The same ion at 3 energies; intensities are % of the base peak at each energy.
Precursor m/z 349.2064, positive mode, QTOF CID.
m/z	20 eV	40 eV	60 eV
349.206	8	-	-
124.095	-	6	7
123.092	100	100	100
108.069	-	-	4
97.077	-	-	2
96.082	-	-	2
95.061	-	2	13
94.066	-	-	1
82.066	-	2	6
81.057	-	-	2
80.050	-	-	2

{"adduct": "[M+H]+", "fragments": "123.092 C7H11N2+; 95.061 C5H7N2+", "formula": "C18H28N4OS", "smiles": "CCc1nn(C)cc1CN1CCOC(c2nc(C(C)(C)C)cs2)C1"}
